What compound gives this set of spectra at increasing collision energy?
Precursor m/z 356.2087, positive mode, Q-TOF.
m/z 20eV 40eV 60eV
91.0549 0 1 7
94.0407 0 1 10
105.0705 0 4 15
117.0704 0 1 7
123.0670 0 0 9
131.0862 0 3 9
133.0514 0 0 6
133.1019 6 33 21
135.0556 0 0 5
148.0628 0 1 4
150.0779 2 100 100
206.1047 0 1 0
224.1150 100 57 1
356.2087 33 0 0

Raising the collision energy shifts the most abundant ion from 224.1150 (C9H14N5O2+) to 150.0779 (C6H8N5+).
ADDUCT	[M+H]+
FORMULA	C19H25N5O2
SMILES	Cc1ccc(C)c(C(C)N(C)c2ncnc3c2ncn3C(CO)CO)c1
